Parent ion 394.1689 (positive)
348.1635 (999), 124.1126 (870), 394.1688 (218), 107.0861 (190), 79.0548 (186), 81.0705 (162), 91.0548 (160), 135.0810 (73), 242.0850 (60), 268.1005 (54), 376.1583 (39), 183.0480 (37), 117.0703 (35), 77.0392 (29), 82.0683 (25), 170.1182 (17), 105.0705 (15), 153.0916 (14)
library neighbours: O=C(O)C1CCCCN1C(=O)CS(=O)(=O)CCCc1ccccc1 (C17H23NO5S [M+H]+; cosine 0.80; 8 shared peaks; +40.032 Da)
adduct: [M+H]+
neutral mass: 393.1610
formula: C20H27NO5S
fragments: 348.1635 C19H26NO3S+; 124.1126 C8H14N+; 107.0861 C8H11+
smiles: O=C(O)C1CC2CCCCC2N1C(=O)CS(=O)(=O)CCCc1ccccc1
instrument: Bruker timsTOF Pro 2
collision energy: stepped 20/40/60 eV
ccs: 188.7
